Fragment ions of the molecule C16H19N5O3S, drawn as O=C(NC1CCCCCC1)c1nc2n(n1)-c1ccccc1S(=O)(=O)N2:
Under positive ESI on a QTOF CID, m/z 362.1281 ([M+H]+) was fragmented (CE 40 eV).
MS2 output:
132.0564/25; 145.0410/37; 157.0516/66 "C8H5N4+"; 165.9965/26; 175.0618/21 "C8H7N4O+"
185.0464/80 "C9H5N4O+"; 201.0413/25; 223.0296/45; 249.0083/999 "C9H5N4O3S+"; 266.0349/83 "C9H8N5O3S+"
267.0217/63
Ion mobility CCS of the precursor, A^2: 189.2
